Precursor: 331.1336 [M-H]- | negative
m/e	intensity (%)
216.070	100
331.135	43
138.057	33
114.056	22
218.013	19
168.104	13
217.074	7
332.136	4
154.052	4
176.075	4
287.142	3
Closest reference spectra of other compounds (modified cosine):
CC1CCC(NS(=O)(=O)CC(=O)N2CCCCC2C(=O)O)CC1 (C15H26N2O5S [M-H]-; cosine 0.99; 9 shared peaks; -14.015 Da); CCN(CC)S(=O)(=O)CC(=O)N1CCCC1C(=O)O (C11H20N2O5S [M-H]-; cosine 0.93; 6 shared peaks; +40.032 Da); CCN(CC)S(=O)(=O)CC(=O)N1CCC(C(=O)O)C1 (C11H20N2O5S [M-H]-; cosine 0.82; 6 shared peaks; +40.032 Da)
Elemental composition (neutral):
C14H24N2O5S
What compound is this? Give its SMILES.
CC1CCC(NS(=O)(=O)CC(=O)N2CCCC2C(=O)O)CC1
Instrument:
Bruker timsTOF Pro 2
Which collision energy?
20 eV
Collision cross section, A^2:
175.7
